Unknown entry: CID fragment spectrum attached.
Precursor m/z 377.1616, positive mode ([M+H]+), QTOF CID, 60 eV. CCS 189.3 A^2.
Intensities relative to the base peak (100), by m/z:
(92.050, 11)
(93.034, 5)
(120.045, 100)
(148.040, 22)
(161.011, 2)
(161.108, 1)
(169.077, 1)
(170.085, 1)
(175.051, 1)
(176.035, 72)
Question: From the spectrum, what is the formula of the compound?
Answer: C21H20N4O3
Question: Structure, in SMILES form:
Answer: Cc1cc(C)cc(-n2nc(C)cc2NC(=O)c2cccc3c2oc(=O)n3C)c1
